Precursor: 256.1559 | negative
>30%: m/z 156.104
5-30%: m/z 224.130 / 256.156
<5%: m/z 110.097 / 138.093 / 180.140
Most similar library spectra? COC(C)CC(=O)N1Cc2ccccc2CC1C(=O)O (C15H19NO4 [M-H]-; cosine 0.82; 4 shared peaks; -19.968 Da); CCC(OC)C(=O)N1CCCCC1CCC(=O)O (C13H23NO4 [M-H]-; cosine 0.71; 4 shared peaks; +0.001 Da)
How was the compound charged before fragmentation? [M-H]-
Formulas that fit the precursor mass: C13H23NO4 (+1.8 ppm), C14H19N5 (-3.4 ppm), C14H24FNS (+7.1 ppm), C11H20FN5O (-7.8 ppm)
Neutral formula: C13H23NO4
Losses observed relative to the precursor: CH4O (methanol) to 224.130
Determine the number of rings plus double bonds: 3
Translate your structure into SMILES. COC(C)CC(=O)N1CCCCC1CCC(=O)O
Instrument: Bruker timsTOF Pro 2
Energy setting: stepped 20/40/60 eV
Collision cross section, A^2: 163.0
